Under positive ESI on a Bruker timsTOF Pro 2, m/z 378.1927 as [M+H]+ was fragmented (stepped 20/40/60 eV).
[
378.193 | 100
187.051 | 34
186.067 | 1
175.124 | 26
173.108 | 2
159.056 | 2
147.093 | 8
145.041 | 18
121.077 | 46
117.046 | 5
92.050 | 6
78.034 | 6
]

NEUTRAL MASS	377.1852
FORMULA	C21H23N5O2
PRECURSOR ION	C21H24N5O2+
FRAGMENTS	187.051 C10H7N2O2+; 175.124 C11H15N2+; 147.093 C9H11N2+; 145.041 C8H5N2O+; 121.077 C7H9N2+; 117.046 C7H5N2+; 92.050 C6H6N+; 78.034 C5H4N+
SMILES	Cc1ccc(N2CCC(NC(=O)c3c(-c4ccccn4)noc3C)CC2)nc1
